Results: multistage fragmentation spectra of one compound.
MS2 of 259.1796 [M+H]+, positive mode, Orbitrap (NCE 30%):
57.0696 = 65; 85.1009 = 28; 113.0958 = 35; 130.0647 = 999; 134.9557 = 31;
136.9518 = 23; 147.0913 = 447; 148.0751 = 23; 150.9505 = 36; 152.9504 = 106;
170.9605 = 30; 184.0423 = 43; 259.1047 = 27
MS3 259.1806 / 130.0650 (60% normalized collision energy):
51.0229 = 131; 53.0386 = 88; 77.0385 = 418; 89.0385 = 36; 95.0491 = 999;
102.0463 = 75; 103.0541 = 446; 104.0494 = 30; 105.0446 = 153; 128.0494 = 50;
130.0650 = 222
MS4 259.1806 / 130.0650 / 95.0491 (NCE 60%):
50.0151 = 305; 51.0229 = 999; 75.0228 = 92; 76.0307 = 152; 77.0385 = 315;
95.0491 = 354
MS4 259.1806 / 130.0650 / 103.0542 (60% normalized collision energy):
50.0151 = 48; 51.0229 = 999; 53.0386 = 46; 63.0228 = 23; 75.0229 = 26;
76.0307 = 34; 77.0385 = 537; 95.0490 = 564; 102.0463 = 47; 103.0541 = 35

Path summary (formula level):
C16H23N2O+, minus C7H15NO gives C9H8N+, minus CHN gives C8H7+
FORMULA	C16H22N2O
SMILES	Cc1[nH]c2ccccc2c1NC(=O)CCC(C)(C)C
